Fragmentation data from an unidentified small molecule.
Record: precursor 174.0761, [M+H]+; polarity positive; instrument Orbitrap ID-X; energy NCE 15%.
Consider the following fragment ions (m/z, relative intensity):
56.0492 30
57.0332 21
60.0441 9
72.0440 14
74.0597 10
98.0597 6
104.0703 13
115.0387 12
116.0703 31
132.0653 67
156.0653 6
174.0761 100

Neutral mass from [M+H]+: 174.0761 - 1.0073 = 173.0688 Da.
Only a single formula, C7H11NO4, lies within 5 ppm of the measured mass (+0.1 ppm, RDBE 3).
Interpreting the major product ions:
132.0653 C5H10NO3+, loss of ketene (C2H2O)
116.0703 C5H10NO2+, loss of C2H2O2
115.0387 C5H7O3+, loss of C2H5NO
104.0703 C4H10NO2+, loss of C3H2O2
72.0440 C3H6NO+, loss of C4H6O3
57.0332 C3H5O+, loss of C4H7NO3
56.0492 C3H6N+, loss of C4H6O4
Here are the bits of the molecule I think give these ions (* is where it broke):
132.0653 *N1CC(OCC(=O)O)C1
116.0703 *OC1CN(C(C)=O)C1
115.0387 *CC(C*)OCC(=O)O
56.0492 *C1CN(*)C1
Annotation: CC(=O)N1CC(OCC(=O)O)C1, C7H11NO4
